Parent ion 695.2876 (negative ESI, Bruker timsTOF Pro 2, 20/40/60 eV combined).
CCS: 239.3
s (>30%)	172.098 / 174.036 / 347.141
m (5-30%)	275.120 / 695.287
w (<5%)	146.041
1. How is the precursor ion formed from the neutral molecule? [2M-H]-
2. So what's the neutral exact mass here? 348.1485
3. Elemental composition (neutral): C18H21FN2O4
4. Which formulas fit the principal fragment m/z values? 347.141 C18H20FN2O4-; 275.120 C15H16FN2O2-; 174.036 C10H5FNO-; 172.098 C8H14NO3-; 146.041 C9H5FN-
5. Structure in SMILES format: O=C(O)CCN(CC1CCCO1)C(=O)Cc1c[nH]c2ccc(F)cc12
